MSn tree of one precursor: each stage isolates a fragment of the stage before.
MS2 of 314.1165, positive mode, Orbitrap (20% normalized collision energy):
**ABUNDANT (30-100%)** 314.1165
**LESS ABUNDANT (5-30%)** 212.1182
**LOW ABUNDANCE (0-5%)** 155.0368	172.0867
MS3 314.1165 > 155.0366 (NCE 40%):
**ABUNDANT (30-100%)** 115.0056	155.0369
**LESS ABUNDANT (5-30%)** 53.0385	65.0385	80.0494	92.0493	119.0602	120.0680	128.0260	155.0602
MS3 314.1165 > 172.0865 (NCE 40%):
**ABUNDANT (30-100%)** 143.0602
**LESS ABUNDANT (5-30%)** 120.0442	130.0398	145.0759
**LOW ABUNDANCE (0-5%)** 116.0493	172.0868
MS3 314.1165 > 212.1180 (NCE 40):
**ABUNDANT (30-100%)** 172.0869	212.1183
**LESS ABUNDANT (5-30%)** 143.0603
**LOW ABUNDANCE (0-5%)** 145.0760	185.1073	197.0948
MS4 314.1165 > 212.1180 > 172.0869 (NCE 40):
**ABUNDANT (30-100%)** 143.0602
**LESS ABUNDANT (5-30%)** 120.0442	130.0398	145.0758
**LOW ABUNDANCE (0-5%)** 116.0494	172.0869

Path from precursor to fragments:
C16H17ClN5+ -(C9H9N3)-> C7H8ClN2+
C16H17ClN5+ -(C6H7ClN2)-> C10H10N3+
C16H17ClN5+ -(C3H3ClN2)-> C13H14N3+ -(C3H4)-> C10H10N3+
{"adduct": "[M+H]+", "formula": "C16H16ClN5", "smiles": "Cc1nc2ccccc2nc1N1CC(Cn2cc(Cl)cn2)C1"}
